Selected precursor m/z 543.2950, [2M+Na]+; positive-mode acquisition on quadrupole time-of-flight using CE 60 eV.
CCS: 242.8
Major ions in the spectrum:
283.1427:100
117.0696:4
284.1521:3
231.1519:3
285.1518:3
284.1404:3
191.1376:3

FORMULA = C15H20N2O2
PRECURSOR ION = C30H40N4NaO4+
FRAGMENTS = 283.1427 C15H20N2NaO2+, 117.0696 C9H9+
SMILES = COC(C)C(=O)N1CCN(C2CC2)c2ccccc21
NAME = 1-(4-cyclopropyl-1,2,3,4-tetrahydroquinoxalin-1-yl)-2-methoxypropan-1-one
